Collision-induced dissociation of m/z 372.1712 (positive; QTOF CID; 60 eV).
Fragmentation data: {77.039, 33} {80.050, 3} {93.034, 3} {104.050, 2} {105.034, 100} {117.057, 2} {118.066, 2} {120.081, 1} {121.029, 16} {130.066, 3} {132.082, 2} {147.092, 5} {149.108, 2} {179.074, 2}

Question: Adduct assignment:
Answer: [M+H]+
Question: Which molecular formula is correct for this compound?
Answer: C23H21N3O2
Question: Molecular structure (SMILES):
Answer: O=C(Nc1ccc(C(=O)N2CCCC2c2cccnc2)cc1)c1ccccc1
Question: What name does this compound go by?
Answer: N-{4-[2-(pyridin-3-yl)pyrrolidine-1-carbonyl]phenyl}benzamide
